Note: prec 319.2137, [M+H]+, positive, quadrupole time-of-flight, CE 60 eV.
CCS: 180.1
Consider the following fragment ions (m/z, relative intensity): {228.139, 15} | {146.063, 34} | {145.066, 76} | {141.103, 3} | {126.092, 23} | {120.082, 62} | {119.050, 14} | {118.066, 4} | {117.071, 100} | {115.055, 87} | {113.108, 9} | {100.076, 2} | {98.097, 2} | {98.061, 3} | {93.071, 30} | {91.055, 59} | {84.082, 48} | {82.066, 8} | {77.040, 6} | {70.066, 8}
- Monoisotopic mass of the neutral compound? 318.2056
- Formula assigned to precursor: C17H27N4O2+
- Give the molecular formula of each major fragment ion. 145.066 C10H9O+, 126.092 C7H12NO+, 120.082 C8H10N+, 117.071 C9H9+, 115.055 C9H7+, 93.071 C7H9+, 91.055 C7H7+, 84.082 C5H10N+
- Give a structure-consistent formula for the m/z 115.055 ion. C9H7+
- What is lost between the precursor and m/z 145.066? C7H18N4O
- Marker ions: 91.055 = benzyl/tropylium; 70.066 = pyrrolinium (proline/pyrrolidine immonium)
- Which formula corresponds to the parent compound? C17H26N4O2
- Unsaturation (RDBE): 7
- functional_groups: amide; secondary amine; urea; benzene ring; pyrrolidine
- Predicted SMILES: CNCC1CCCN1C(=O)CC(NC(N)=O)c1cccc(C)c1
